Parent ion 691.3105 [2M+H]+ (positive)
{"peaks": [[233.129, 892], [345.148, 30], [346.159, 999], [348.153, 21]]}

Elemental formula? C18H23N3O2S. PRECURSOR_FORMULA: C36H47N6O4S2+. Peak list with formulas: 233.129 C13H17N2O2+. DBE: 9. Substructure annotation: amide; aniline nitrogen; benzene ring; thiophene. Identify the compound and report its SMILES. C(C(=O)NCc1cccs1)N(C)C(=O)c1cccc(NC(C)C)c1. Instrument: Bruker timsTOF Pro 2. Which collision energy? 20 eV. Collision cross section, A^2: 257.8.
